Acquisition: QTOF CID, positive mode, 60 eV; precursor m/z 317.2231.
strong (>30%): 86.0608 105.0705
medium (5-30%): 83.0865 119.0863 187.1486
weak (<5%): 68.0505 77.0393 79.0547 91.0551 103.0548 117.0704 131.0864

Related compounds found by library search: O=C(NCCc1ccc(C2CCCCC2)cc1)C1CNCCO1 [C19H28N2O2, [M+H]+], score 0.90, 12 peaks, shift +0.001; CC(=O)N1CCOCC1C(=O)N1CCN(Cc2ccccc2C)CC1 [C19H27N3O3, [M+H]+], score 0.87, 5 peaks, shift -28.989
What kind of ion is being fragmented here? [M+H]+
Determine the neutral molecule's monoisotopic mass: 316.2151
Which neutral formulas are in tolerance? C19H28N2O2 (+2.4 ppm), C18H33ClO2 (-3.4 ppm), C14H28F4N2O (+6.5 ppm); 12 CHNOPSFCl formulas within 10 ppm
Identify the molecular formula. C19H28N2O2
Fragment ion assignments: 187.1486 C14H19+; 119.0863 C9H11+; 105.0705 C8H9+; 86.0608 C4H8NO+; 83.0865 C6H11+
Which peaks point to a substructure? 91.0551 = benzyl/tropylium, 77.0393 = phenyl
Notes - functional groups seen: amide; secondary amine; benzene ring; morpholine
Tentative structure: O=C(NCCc1ccc(C2CCCCC2)cc1)C1COCCN1
Common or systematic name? (3R)-N-[2-(4-cyclohexylphenyl)ethyl]morpholine-3-carboxamide
